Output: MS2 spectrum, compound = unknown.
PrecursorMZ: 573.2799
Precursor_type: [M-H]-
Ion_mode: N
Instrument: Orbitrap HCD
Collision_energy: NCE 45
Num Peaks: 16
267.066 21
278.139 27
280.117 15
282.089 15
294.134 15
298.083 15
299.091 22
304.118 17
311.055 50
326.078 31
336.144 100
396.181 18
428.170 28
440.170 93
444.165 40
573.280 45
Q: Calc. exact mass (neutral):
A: 574.2890
Q: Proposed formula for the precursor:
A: C30H41N2O9-
Q: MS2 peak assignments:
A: 444.165 C23H26NO8-, 440.170 C24H26NO7-, 336.144 C17H22NO6-
Q: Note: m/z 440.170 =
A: C24H26NO7-
Q: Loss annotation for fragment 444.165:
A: C7H15NO
Q: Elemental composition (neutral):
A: C30H42N2O9
Q: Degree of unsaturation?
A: 11
Q: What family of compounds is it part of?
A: Benzophenones
Q: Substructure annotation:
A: amide, ketone, phenol, methoxy, tertiary amine, benzene ring, morpholine
Q: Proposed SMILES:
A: O(C)CCN(CCOC)C(=O)Cc1c(CC)c(O)cc(O)c1C(=O)c1ccc(OCCN2CCOCC2)c(OC)c1
